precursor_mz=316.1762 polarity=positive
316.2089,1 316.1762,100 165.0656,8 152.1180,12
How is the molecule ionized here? [M+H]+
Formula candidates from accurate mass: C13H25ClF3N3 (0.0 ppm), C16H29NOS2 (-0.4 ppm), C16H21N5O2 (-1.9 ppm), C9H26FN7S2 (+4.5 ppm), C10H27Cl2N7 (-5.0 ppm); 12 CHNOPSFCl formulas within 5 ppm
What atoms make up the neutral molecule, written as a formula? C16H21N5O2
What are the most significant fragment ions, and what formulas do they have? 165.0656 C8H9N2O2+, 152.1180 C8H14N3+
What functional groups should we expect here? amide, pyrazole, pyrimidine
What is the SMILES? Cc1cnn(CC2CN(C(=O)Cn3cnc(C)c(C)c3=O)C2)c1
Instrument: Orbitrap ID-X
CE: 20% (normalized)
